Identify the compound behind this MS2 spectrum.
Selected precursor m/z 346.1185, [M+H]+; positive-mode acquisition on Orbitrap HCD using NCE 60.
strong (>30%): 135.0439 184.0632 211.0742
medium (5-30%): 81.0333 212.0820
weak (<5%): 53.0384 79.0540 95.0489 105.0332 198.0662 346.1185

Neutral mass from [M+H]+: 346.1185 - 1.0073 = 345.1112 Da.
The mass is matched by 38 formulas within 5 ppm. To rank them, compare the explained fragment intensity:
C20H15N3O3 -0.3 ppm, 100%
C10H13F2N9O3 +0.8 ppm, 100%
C15H16ClN7O +2.1 ppm, 100%
C14H16N7O2P +2.6 ppm, 100%
C17H16FN3O4 -3.7 ppm, 100%
Coverage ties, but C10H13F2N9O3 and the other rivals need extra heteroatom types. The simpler C20H15N3O3 is right (-0.3 ppm; RDBE 15).
My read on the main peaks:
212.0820 C12H10N3O+, loss of C8H6O2
135.0439 C8H7O2+, loss of C12H9N3O; methylenedioxybenzyl or methoxybenzoyl
81.0333 C5H5O+, loss of C15H11N3O2
79.0540 C6H7+, loss of C14H9N3O3
Substructures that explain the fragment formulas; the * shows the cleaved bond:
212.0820 *Nc1ccc(-c2nc3ncccc3o2)cc1
135.0439 *Cc1ccc2c(c1)OCO2
79.0540 *c1ccc(*)cc1
It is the C20H15N3O3 compound drawn as c1cnc2nc(-c3ccc(NCc4ccc5c(c4)OCO5)cc3)oc2c1.
